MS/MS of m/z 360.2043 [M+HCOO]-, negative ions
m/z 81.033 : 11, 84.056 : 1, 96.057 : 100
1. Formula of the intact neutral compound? C17H25N5O
2. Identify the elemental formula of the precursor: C18H26N5O3-
3. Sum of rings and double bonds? 8
4. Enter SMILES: CCc1nncn1CCNC(=O)NC(C)(C)c1cccc(C)c1
5. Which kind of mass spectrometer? Bruker timsTOF Pro 2
6. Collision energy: 40 eV
7. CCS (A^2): 191.2
